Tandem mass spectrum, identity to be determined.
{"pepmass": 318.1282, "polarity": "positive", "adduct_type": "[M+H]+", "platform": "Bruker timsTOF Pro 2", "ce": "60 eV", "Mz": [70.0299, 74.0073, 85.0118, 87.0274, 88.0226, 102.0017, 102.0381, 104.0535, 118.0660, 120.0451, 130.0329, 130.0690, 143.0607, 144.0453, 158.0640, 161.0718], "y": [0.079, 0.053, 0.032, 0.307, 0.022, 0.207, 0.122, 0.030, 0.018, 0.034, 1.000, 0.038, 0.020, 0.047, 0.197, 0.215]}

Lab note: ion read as [M+H]+, so M = 318.1282 - 1.0073 = 317.1209 Da.
How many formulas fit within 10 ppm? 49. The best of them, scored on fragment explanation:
C13H20FN3O3S -0.1 ppm, 97%
C8H21ClFN7OS +2.6 ppm, 97%
C16H19N3O2S +3.5 ppm, 100%
With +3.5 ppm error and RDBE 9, C16H19N3O2S fits the fragments better than the alternatives.
Key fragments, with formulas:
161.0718 C9H9N2O+, loss of C7H11NOS
158.0640 C7H12NOS+, loss of C9H8N2O
130.0329 C5H8NOS+, loss of C11H12N2O
102.0017 C3H4NOS+, loss of C13H16N2O
87.0274 C4H7S+, loss of C12H13N3O2
Substructures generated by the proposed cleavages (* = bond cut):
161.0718 *n1c(C)nc2ccccc2c1=O
158.0640 *CCC(=O)N1CCSCC1
130.0329 *C(=O)N1CCSCC1
87.0274 *CCSCC*
Annotated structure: 2-methyl-3-[3-oxo-3-(thiomorpholin-4-yl)propyl]-3,4-dihydroquinazolin-4-one (C16H19N3O2S), Cc1nc2ccccc2c(=O)n1CCC(=O)N1CCSCC1
